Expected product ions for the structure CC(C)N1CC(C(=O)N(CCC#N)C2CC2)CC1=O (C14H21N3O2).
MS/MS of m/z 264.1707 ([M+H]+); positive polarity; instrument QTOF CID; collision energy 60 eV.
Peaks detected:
(68.050 4) [C4H6N+]
(70.065 55) [C4H8N+]
(71.049 4) [C4H7O+]
(72.081 31) [C4H10N+]
(78.045 9)
(81.034 2) [C5H5O+]
(81.045 4) [C4H5N2+]
(82.065 14) [C5H8N+]
(84.044 100) [C4H6NO+]
(95.074 5) [C6H9N+]
(111.091 29)
(119.062 6) [C7H7N2+]
(124.078 2) [C7H10NO+]
(126.091 3) [C7H12NO+]
(137.074 3) [C7H9N2O+]
(152.062 5)
(183.064 3)
Ion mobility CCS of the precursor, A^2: 155.5
